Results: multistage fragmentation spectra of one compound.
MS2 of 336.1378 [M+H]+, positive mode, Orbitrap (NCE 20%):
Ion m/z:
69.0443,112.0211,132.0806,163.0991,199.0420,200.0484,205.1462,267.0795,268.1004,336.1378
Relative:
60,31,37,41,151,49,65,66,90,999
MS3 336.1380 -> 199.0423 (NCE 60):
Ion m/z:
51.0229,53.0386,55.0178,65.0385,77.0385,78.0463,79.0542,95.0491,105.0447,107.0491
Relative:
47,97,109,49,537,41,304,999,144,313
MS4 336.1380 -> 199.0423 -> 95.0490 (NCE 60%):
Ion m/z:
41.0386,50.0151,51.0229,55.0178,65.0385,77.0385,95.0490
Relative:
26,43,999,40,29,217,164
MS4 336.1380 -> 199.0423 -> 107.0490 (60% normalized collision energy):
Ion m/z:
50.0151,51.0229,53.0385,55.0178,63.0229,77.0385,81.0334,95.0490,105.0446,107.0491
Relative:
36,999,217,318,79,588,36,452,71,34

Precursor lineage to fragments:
C16H22N3O3S+ -(C7H11N3)-> C9H11O3S+ -(C2H4O2S)-> C7H7O+
{"formula": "C16H21N3O3S", "smiles": "CCOc1ccc(S(=O)(=O)N2CCCC2c2ncc[nH]2)c(C)c1"}
